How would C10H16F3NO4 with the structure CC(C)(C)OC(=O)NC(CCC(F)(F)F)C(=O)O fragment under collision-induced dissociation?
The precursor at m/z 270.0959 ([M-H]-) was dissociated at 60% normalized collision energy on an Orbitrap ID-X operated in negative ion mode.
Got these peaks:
m/z 104.0317 I 100 [C4H4F2N-]
m/z 84.0253 I 77
m/z 64.0190 I 43
m/z 41.9982 I 16 [CNO-]
m/z 113.0045 I 8 [C5H2FO2-]
m/z 92.9981 I 6
m/z 57.0143 I 6 [C3H2F-]
m/z 75.0250 I 4
m/z 153.0170 I 3 [C5H4F3O2-]
m/z 77.0207 I 2 [C3H3F2-]
